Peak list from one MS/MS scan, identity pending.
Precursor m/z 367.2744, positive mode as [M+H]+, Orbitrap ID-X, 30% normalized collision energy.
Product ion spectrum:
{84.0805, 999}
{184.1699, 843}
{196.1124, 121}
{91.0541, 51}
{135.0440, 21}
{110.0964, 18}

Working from [M+H]+: M = 367.2744 - 1.0073 = 366.2671 Da.
We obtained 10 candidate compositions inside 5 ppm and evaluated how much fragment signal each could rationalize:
C24H34N2O 0.0 ppm, 99%
C14H32F2N8O +1.1 ppm, 91%
C16H38N4O3S +1.8 ppm, 90%
C21H35FN2O2 -3.1 ppm, 94%
We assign C24H34N2O, which fits the MS/MS peaks best (0.0 ppm; RDBE = 9).
Assigned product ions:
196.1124 C14H14N+, loss of C10H21NO
184.1699 C11H22NO+, loss of C13H13N
91.0541 C7H7+, loss of C17H28N2O; benzyl/tropylium
84.0805 C5H10N+, loss of C19H25NO
Substructures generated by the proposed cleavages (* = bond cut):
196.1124 *CN(Cc1ccccc1)c1ccccc1
184.1699 *CC(COCC(C)C)N1CCCC1
91.0541 *Cc1ccccc1
84.0805 *C(*)N1CCCC1
Structure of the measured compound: bepridil, C24H34N2O, CC(C)COCC(CN(Cc1ccccc1)c1ccccc1)N1CCCC1.
Mirror-image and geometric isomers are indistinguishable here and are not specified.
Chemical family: Benzenoids > Benzene and substituted derivatives > Phenylmethylamines
